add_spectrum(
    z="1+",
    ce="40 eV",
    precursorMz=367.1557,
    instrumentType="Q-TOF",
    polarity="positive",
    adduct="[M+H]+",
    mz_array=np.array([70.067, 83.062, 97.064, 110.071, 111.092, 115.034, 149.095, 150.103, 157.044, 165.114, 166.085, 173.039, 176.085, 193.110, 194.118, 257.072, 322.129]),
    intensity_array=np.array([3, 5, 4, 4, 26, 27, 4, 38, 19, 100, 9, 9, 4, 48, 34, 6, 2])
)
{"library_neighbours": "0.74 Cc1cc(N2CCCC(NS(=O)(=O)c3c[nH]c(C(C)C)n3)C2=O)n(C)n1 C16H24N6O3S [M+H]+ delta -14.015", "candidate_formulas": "C10H25F2N4O6P (+1.2 ppm), C15H22N6O3S (+2.8 ppm), C15H22F4N4S (-4.7 ppm), C12H26N6O3S2 (-6.4 ppm); 88 CHNOPSFCl formulas within 10 ppm", "formula": "C15H22N6O3S", "smiles": "CCn1cc(S(=O)(=O)NC2CCCN(c3ccn(C)n3)C2=O)nc1C", "name": "1-ethyl-2-methyl-N-[1-(1-methyl-1H-pyrazol-3-yl)-2-oxopiperidin-3-yl]-1H-imidazole-4-sulfonamide"}
